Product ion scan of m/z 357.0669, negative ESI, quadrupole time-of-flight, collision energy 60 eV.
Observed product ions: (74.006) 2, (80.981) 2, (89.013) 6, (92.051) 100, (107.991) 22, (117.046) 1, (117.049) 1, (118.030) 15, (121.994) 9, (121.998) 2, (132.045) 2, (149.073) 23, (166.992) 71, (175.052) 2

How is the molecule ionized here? [M-H]-. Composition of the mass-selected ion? C16H13N4O4S-. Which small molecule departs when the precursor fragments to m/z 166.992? C10H10N2O2. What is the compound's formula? C16H14N4O4S. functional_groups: amide, benzene ring, thiophene. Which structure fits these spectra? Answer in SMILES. CNC(=O)c1ccc(NC(=O)Cn2c(-c3cccs3)noc2=O)cc1.
